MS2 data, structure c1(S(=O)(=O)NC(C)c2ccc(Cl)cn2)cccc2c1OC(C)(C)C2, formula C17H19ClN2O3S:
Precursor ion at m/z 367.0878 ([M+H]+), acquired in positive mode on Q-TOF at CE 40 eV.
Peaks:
211.0433 6 C10H11O3S+
193.0327 3 C10H9O2S+
147.0810 6 C10H11O+
146.0734 3
140.0268 100 C7H7ClN+
119.0863 7 C9H11+
111.9957 3 C5H3ClN+
91.0550 3 C7H7+
